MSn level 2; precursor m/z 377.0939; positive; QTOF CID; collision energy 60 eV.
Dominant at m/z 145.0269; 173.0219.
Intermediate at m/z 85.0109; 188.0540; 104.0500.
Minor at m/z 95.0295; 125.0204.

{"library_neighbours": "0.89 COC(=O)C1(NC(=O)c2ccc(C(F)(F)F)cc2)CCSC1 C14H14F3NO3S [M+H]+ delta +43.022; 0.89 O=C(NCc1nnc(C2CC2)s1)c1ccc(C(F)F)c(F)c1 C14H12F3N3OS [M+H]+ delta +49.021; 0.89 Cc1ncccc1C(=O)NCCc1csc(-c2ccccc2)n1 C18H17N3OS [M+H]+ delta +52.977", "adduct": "[M+H]+", "formula": "C19H15F3N2OS", "precursor_ion": "C19H16F3N2OS+", "smiles": "O=C(NCCc1csc(-c2ccccc2)n1)c1ccccc1C(F)(F)F"}
